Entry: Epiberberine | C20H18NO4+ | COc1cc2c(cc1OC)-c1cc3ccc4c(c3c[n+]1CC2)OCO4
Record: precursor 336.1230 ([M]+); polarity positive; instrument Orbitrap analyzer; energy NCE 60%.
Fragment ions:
- moderate (5-30%): 70.0650; 262.0864; 263.0948; 264.1024; 290.0826; 291.0899
- intense (>30%): 292.0981; 320.0928
